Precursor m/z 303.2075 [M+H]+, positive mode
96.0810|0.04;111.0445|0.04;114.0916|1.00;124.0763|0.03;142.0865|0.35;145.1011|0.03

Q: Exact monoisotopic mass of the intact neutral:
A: 302.1994
Q: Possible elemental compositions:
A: C18H26N2O2 (+2.6 ppm), C16H31O3P (-2.8 ppm), C17H31ClO2 (-3.4 ppm), C15H30N2O2S (-8.5 ppm), C13H24F2N6 (-9.4 ppm); 11 CHNOPSFCl formulas within 10 ppm
Q: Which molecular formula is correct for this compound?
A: C18H26N2O2
Q: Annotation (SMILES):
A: CNC(=O)CCCCC(=O)N1CC(C)(C)C1c1ccccc1
Q: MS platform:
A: Bruker timsTOF Pro 2
Q: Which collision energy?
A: 40 eV
Q: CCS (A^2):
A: 175.5
